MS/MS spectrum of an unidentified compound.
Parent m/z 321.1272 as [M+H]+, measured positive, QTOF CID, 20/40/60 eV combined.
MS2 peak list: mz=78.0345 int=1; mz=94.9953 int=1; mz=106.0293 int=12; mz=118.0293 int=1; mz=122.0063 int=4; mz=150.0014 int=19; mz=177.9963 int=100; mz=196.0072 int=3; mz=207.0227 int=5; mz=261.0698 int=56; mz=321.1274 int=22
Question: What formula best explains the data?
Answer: C16H20N2O3S
Question: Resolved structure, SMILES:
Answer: CCCOC1CCCN(C(=O)c2csc(-c3ccoc3)n2)C1
